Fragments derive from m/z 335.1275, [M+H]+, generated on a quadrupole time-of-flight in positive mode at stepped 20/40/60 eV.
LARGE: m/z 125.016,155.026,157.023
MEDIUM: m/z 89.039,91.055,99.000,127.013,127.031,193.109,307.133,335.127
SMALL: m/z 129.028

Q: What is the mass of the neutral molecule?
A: 334.1197
Q: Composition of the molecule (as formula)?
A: C16H19ClN4O2
Q: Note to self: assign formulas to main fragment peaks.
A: 307.133 C15H20ClN4O+; 193.109 C9H13N4O+; 155.026 C8H8ClO+; 127.031 C7H8Cl+; 125.016 C7H6Cl+; 99.000 C5H4Cl+; 91.055 C7H7+; 89.039 C7H5+
Q: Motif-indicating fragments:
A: 125.016 = chlorobenzyl, 91.055 = benzyl/tropylium
Q: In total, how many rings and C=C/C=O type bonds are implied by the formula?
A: 9
Q: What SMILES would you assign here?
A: COc1cccc(Cl)c1CN1CCN(c2cnn(C)c2)C(=O)C1
